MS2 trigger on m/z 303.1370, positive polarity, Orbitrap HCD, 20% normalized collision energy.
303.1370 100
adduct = [M+H]+
formula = C16H19ClN4
precursor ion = C16H20ClN4+
